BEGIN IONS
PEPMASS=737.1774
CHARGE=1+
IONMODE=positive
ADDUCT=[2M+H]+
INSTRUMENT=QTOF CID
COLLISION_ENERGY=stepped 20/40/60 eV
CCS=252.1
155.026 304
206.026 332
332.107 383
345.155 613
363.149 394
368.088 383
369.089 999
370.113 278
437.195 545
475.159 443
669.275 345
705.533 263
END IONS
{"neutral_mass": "368.0842", "formula": "C16H17FN2O5S", "groups": "amide, sulfonamide, benzene ring, furan, aryl fluoride", "smiles": "O=S(=O)(NC)c1cc(C(=O)Nc2cc(F)ccc2OCC2CC2)co1"}
